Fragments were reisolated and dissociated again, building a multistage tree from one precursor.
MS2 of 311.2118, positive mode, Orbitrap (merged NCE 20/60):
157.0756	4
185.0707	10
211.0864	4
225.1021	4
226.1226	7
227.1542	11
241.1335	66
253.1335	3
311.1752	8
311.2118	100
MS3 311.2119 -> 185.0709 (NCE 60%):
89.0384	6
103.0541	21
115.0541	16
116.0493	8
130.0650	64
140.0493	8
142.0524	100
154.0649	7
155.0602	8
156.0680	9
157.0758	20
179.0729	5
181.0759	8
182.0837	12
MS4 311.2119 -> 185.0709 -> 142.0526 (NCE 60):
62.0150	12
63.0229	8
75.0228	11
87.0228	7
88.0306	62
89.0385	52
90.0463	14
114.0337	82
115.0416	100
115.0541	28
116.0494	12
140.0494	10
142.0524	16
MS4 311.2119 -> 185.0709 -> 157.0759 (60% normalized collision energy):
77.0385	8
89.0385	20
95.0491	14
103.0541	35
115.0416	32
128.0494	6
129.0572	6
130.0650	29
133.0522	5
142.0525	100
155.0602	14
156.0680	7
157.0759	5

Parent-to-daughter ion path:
C20H27N2O+ -(C9H18)-> C11H9N2O+ -(C2H3O)-> C9H6N2+
C20H27N2O+ -(C9H18)-> C11H9N2O+ -(CO)-> C10H9N2+
1. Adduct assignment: [M+H]+
2. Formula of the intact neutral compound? C20H26N2O
3. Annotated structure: O=C1CC(C)(C)Cc2nc3ccccc3c(NCCCCC)c21
